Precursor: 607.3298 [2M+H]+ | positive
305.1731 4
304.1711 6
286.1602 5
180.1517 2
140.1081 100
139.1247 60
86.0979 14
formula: C13H25N3O3S
groups: lactam, sulfonamide, piperidine
smiles: O=C1CCCCCN1CCNS(=O)(=O)N1CCCCC1
instrument: Bruker timsTOF Pro 2
collision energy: 60 eV
ccs: 235.6
